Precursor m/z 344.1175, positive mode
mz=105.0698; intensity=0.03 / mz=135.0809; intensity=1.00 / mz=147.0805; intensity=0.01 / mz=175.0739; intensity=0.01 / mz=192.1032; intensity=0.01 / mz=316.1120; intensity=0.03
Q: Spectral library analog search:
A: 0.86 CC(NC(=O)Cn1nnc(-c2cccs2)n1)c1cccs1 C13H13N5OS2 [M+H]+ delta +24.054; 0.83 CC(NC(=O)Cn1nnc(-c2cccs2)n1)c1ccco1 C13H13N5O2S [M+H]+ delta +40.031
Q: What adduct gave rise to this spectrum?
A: [M+H]+
Q: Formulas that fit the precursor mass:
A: C16H17N5O2S (-0.2 ppm), C13H23F2NO3S2 (+4.3 ppm), C14H24Cl2FNO3 (-4.4 ppm), C12H25NO6S2 (-6.1 ppm), C10H17ClF3N7O (-9.6 ppm); 65 CHNOPSFCl formulas within 10 ppm
Q: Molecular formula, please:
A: C16H17N5O2S
Q: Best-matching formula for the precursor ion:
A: C16H18N5O2S+
Q: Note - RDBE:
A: 11
Q: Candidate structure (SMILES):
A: COc1ccc(CCNC(=O)Cn2nnc(-c3cccs3)n2)cc1
Q: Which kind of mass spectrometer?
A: Bruker timsTOF Pro 2
Q: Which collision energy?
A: 20 eV
Q: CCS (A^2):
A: 172.9
